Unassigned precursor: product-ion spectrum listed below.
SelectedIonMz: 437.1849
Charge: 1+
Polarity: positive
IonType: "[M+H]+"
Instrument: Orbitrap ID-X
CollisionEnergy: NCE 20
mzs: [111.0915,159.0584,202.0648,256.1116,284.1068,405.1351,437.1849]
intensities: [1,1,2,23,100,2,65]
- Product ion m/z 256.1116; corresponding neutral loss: C9H11NO3
- Empirical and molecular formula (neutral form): C20H28N4O5S
- From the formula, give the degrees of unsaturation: 9
- Functional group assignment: amide; methoxy; sulfonamide; benzene ring; piperidine; imidazole
- Structure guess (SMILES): COc1cc(NC(=O)C2CCN(S(=O)(=O)c3cn(C(C)C)cn3)CC2)cc(OC)c1
- Exam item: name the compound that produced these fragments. N-(3,5-DIMETHOXYPHENYL)-1-{[1-(PROPAN-2-YL)-1H-IMIDAZOL-4-YL]SULFONYL}PIPERIDINE-4-CARBOXAMIDE
